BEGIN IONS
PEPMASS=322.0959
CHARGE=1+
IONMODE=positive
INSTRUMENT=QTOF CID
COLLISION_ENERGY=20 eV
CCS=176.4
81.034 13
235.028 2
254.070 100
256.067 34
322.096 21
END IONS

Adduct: [M+H]+
Neutral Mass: 321.0880
Formula: C15H16ClN3O3
Fragments: 254.070 C11H13ClN3O2+, 81.034 C5H5O+
Smiles: O=C(c1cnc(NCc2ccco2)c(Cl)c1)N1CCOCC1
